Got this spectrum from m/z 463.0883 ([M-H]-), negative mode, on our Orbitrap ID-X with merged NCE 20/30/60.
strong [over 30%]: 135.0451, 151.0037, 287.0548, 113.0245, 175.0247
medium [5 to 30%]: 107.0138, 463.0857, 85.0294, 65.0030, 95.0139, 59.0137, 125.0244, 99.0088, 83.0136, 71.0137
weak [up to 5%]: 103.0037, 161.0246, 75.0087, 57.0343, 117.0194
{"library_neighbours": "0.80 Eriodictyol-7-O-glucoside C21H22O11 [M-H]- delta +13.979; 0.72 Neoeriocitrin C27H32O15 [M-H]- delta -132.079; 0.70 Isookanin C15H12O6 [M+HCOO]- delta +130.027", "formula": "C21H20O12", "class": "Flavonoid glycosides", "smiles": "O=C1CC(c2ccc(O)c(O)c2)Oc2cc(OC3OC(C(=O)O)C(O)C(O)C3O)cc(O)c21", "name": "Eriodictyol 7-O-glucuronide"}
